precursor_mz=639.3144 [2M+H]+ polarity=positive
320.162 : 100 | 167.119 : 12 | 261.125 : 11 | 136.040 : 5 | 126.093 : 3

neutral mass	319.1532
formula	C16H21N3O4
fragments	320.162 C16H22N3O4+; 261.125 C14H17N2O3+; 167.119 C9H15N2O+
smiles	CNC(=O)C12CCOCC1CN(C(=O)c1cc(C)nc(O)c1)C2
instrument	Bruker timsTOF Pro 2
collision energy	stepped 20/40/60 eV
ccs	251.4
